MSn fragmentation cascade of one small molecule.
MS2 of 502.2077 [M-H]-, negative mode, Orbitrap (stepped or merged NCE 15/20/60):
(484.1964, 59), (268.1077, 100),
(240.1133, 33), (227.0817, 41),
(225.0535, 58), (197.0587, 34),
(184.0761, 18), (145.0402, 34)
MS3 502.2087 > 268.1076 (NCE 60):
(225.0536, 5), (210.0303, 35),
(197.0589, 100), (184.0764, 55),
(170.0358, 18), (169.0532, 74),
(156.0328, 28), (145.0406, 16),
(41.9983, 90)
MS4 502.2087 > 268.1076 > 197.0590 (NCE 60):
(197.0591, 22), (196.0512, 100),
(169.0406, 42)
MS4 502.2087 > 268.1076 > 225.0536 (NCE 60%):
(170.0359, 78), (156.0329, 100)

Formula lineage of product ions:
C27H28N5O5- -(C12H14N2O3)-> C15H14N3O2- -(C4H7O)-> C11H7N3O-
C27H28N5O5- -(C12H14N2O3)-> C15H14N3O2- -(C3H7)-> C12H7N3O2-
- What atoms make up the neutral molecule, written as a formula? C27H29N5O5
- What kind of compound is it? Organoheterocyclic compounds > Diazanaphthalenes > Benzodiazines
- Which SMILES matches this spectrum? CC(C)C1(O)NC(=O)C(CC2(O)c3ccccc3N3C(=O)C(C)(C)NC32)n2c1nc1ccccc1c2=O
- Compound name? Scequinadoline I
- Detected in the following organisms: Pseudallescheria boydii
